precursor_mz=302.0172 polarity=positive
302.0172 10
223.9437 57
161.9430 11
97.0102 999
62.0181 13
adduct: [M+H]+
formula: C13H13Cl2NOS
fragments: 97.0102 C5H5S+
smiles: COc1c(Cl)cc(Cl)cc1CNCc1cccs1
instrument: Orbitrap ID-X
collision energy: 20% (normalized)
